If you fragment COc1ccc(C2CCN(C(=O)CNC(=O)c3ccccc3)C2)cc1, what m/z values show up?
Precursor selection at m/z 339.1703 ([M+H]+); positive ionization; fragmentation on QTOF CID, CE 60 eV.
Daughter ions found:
strong (>30%): 77.0390 105.0339
medium (5-30%): 121.0653 146.0735
weak (<5%): 91.0546 129.0703 131.0497 161.0970
CCS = 188.0
